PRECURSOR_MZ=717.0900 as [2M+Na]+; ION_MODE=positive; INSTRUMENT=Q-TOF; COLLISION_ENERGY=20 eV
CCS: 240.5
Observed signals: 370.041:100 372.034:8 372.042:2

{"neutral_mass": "347.0507", "formula": "C13H15ClFN3O3S"}
